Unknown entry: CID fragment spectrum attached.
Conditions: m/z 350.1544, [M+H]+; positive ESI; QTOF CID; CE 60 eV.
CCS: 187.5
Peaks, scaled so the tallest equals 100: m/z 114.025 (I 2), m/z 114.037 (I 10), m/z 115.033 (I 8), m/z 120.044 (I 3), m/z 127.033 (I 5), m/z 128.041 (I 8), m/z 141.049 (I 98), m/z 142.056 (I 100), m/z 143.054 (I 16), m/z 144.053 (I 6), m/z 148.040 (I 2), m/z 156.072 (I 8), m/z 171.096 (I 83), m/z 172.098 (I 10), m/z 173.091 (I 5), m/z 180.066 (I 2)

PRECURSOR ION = C17H24N3O3S+
FORMULA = C17H23N3O3S
RDBE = 8
SMILES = CCC(C)c1csc(N(C)C(=O)c2[nH]c(C)c(C(=O)OC)c2C)n1
